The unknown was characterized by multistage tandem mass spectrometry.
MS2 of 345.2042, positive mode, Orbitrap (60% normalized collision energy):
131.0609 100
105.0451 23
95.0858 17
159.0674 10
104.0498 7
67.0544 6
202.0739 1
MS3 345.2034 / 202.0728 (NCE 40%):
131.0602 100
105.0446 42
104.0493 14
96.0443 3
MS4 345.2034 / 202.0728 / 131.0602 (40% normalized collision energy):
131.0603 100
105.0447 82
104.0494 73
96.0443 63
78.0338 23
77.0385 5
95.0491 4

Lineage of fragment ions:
C17H25N6O2+, minus C8H17NO gives C9H8N5O+, minus CHN3O gives C8H7N2+
- Adduct: [M+H]+
- Neutral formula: C17H24N6O2
- Molecular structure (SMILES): COCCC1(NC(=O)NCc2nc(-c3ccccn3)n[nH]2)CCCC1
